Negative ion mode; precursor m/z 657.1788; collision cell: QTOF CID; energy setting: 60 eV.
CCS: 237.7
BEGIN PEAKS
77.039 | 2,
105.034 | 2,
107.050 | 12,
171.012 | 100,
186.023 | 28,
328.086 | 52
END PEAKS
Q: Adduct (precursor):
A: [2M-H]-
Q: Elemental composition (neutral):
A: C14H19NO6S
Q: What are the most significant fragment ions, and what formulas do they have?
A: 328.086 C14H18NO6S-; 186.023 C7H8NO3S-; 171.012 C7H7O3S-; 107.050 C7H7O-
Q: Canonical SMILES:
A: COc1ccccc1S(=O)(=O)NC(C(=O)O)C1CCOCC1
